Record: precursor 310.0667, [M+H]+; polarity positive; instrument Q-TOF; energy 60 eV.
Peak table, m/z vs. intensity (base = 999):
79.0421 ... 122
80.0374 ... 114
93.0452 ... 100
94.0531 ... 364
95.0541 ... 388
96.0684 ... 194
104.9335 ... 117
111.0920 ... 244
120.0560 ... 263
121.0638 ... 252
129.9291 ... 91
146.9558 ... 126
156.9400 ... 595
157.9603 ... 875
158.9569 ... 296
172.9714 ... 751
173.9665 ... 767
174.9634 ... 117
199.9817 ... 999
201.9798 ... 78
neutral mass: 309.0589
precursor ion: C12H17BrN5+
fragments: 199.9817 C6H7BrN3+, 173.9665 C4H5BrN3+, 158.9569 C4H4BrN2+, 156.9400 C4H2BrN2+, 94.0531 C5H6N2+
formula: C12H16BrN5
rdbe: 7
groups: aniline nitrogen, imidazole, pyrimidine, aryl bromide
smiles: CC(C)c1nccn1CCNc1ncc(Br)cn1
